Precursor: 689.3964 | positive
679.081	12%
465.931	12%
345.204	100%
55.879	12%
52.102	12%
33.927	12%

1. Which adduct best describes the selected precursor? [2M+H]+
2. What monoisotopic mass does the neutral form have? 344.1961
3. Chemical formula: C17H24N6O2
4. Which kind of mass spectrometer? Bruker timsTOF Pro 2
5. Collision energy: 20 eV
6. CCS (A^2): 290.2
